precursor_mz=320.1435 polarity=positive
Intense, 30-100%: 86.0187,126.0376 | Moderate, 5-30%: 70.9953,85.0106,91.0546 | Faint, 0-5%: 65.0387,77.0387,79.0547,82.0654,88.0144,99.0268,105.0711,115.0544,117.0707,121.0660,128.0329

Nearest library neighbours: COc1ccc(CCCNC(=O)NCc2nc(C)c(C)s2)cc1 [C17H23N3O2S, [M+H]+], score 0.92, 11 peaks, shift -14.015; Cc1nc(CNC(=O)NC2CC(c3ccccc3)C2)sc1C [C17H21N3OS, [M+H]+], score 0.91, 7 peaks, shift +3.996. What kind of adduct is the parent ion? [M+H]+. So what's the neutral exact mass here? 319.1354. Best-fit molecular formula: C16H21N3O2S. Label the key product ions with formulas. 126.0376 C6H8NS+; 117.0707 C9H9+; 115.0544 C9H7+; 91.0546 C7H7+. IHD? 8. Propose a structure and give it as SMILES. Cc1nc(CNC(=O)NC(CO)Cc2ccccc2)sc1C. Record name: 3-[(4,5-dimethyl-1,3-thiazol-2-yl)methyl]-1-(1-hydroxy-3-phenylpropan-2-yl)urea. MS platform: Bruker timsTOF Pro 2. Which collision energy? 60 eV. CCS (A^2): 174.9.
